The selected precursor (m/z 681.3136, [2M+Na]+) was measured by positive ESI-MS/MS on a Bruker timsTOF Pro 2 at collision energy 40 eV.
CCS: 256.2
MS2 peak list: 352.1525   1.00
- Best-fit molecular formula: C19H23NO4
